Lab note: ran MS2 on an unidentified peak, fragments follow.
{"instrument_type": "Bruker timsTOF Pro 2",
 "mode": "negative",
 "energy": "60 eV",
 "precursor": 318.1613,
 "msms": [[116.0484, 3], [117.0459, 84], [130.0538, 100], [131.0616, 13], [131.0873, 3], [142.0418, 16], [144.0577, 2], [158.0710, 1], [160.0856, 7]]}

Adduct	[M-H]-
Neutral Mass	319.1685
Precursor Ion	C20H20N3O-
Fragments	142.0418 C8H4N3-; 130.0538 C8H6N2-; 117.0459 C7H5N2-
Formula	C20H21N3O
Rdbe	12
Groups	amide; benzene ring; imidazole
Smiles	Cc1cccc(C2(C(=O)N(C)Cc3nc4ccccc4[nH]3)CC2)c1
